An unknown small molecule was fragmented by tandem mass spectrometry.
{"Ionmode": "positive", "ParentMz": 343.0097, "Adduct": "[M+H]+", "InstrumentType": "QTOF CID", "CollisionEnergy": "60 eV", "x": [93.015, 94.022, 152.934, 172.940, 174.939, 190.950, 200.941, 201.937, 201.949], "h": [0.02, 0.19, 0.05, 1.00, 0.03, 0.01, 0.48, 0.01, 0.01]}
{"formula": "C13H12BrFN2O3", "name": "4-bromo-N-[2-(2,5-dioxopyrrolidin-1-yl)ethyl]-3-fluorobenzamide", "smiles": "O=C(NCCN1C(=O)CCC1=O)c1ccc(Br)c(F)c1"}
